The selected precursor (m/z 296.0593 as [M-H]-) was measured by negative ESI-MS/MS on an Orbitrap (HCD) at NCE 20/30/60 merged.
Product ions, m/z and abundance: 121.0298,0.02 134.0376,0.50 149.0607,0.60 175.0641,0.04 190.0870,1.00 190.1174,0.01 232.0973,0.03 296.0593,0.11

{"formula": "C13H15NO5S", "name": "methyl 4-[(cyclopropylcarbamoyl)methanesulfonyl]benzoate", "smiles": "COC(=O)c1ccc(S(=O)(=O)CC(=O)NC2CC2)cc1"}
